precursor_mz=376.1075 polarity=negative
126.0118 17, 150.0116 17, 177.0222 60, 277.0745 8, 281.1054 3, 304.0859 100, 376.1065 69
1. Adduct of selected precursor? [M-H]-
2. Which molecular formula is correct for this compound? C18H20ClN3O4
3. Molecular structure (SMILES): O=C(O)CCN(C(=O)c1cnn(-c2ccc(Cl)cc2)c1)C1CCOCC1
4. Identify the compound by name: 3-{1-[1-(4-chlorophenyl)-1H-pyrazol-4-yl]-N-(oxan-4-yl)formamido}propanoic acid
5. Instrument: Bruker timsTOF Pro 2
6. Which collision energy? stepped 20/40/60 eV
7. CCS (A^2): 192.7
